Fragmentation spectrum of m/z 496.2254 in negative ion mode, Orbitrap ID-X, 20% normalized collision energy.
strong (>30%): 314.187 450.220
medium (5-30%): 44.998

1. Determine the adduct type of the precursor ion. [M+HCOO]-
2. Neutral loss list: CH2O2 (formic acid from the adduct) to 450.220
3. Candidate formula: C26H30FN3O3
4. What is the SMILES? O=C(NC(CN1CCCC1=O)c1ccccc1)C1CCCN(C(=O)Cc2ccc(F)cc2)C1
